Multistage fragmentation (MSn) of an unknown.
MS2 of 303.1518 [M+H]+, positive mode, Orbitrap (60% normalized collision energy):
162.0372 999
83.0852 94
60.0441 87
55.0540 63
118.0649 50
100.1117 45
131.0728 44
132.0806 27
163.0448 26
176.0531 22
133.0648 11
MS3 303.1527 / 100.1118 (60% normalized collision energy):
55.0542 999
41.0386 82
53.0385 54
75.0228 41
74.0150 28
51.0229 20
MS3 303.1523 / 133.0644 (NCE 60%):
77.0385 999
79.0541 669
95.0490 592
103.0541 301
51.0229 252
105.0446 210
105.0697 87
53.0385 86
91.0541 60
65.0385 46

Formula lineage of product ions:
C17H23N2OS+, minus C11H9NOS gives C6H14N+
formula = C17H22N2OS
smiles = Cn1cc(SCC(=O)NC2CCCCC2)c2ccccc21
